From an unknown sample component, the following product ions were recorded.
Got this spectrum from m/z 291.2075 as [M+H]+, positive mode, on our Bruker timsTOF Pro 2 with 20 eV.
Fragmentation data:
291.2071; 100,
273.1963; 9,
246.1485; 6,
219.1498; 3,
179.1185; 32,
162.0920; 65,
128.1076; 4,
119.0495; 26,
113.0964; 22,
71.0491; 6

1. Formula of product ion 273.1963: C17H25N2O+
2. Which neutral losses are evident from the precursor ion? H2O (water) to 273.1963
3. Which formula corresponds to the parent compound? C17H26N2O2
4. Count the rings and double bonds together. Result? 6
5. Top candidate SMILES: CCC(NCc1cccc(C(=O)N(C)C)c1)C1CCCO1
